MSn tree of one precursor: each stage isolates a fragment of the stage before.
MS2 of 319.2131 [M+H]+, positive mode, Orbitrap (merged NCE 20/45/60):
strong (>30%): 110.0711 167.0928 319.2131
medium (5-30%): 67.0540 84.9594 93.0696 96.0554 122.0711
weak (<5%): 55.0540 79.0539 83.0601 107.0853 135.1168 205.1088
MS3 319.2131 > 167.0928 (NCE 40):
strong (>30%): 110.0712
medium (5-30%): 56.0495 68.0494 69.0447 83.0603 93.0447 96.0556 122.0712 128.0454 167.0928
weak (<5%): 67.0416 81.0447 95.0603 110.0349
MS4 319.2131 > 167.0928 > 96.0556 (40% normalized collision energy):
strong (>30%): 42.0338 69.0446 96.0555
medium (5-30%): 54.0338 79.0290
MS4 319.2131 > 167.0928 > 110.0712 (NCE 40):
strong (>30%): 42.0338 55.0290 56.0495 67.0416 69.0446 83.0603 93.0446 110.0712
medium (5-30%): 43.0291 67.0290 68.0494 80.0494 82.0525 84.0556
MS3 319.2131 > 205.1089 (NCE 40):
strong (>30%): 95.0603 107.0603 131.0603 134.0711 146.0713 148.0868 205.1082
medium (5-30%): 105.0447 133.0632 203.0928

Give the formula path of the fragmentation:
C17H27N4O2+ -(C10H16O)-> C7H11N4O+ -(C3H5NO)-> C4H6N3+
C17H27N4O2+ -(C10H16O)-> C7H11N4O+ -(C2H3NO)-> C5H8N3+
C17H27N4O2+ -(C7H14O)-> C10H13N4O+
FORMULA	C17H26N4O2
SMILES	CN1CCn2nc(NC(=O)CCC3CCCCCC3)cc2C1=O
NAME	3-cycloheptyl-N-{5-methyl-4-oxo-4H,5H,6H,7H-pyrazolo[1,5-a]pyrazin-2-yl}propanamide
